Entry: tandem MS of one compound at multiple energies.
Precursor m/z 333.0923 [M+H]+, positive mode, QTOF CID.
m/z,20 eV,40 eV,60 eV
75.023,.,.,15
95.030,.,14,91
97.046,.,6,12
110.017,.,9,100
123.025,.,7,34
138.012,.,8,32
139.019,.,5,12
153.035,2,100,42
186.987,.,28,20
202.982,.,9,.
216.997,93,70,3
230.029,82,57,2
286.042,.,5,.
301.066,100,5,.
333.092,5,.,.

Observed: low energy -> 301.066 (C12H14FN2O4S+) base peak; high energy -> 110.017 (C6H3FO+) base peak.
MS2 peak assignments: 301.066 C12H14FN2O4S+; 230.029 C9H9FNO3S+; 216.997 C8H6FO4S+; 186.987 C7H4FO3S+; 153.035 C8H6FO2+; 139.019 C7H4FO2+; 138.012 C7H3FO2+; 123.025 C7H4FO+
Which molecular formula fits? C13H17FN2O5S
Give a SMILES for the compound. CN(C)C(=O)CN(C)S(=O)(=O)c1cc(F)ccc1C(=O)OC
